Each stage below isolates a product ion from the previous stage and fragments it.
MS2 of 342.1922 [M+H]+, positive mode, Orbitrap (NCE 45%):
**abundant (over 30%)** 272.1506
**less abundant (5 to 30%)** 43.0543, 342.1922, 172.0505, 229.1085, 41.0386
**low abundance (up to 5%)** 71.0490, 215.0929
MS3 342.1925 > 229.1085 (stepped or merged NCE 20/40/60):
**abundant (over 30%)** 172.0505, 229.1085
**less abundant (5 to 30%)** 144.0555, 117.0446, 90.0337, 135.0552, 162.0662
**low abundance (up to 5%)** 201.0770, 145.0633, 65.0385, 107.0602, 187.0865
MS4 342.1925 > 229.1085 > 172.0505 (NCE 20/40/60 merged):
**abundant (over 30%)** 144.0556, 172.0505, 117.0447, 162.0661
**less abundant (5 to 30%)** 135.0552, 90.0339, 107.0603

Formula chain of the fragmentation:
C18H24N5O2+ -(C6H11NO)-> C12H13N4O+ -(C3H7N)-> C9H6N3O+
1. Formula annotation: C18H23N5O2
2. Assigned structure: CC(C)C(=O)N1CCCN(C(=O)c2ccnc(-n3ccnc3)c2)CC1
